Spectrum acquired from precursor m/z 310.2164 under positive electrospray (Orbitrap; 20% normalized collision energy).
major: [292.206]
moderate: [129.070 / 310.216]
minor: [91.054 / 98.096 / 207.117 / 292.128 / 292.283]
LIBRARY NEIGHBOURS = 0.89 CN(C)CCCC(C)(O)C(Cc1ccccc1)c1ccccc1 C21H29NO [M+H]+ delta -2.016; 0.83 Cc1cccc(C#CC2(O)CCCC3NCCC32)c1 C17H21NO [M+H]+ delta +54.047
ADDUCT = [M+H]+
CANDIDATE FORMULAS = C21H27NO (-0.5 ppm), C13H29ClFN5 (-1.4 ppm), C13H31N3O3S (+1.7 ppm), C16H27F4N (+3.8 ppm), C18H28FNO2 (-4.2 ppm); 7 CHNOPSFCl formulas within 5 ppm
FORMULA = C21H27NO
PRECURSOR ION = C21H28NO+
FRAGMENTS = 292.206 C21H26N+; 129.070 C10H9+; 91.054 C7H7+
NEUTRAL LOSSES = H2O (water) to 292.206
RDBE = 9
GROUPS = alcohol, tertiary amine, benzene ring, piperidine
SMILES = OC(CCCN1CCCCC1)(c1ccccc1)c1ccccc1
NAME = Diphenidol
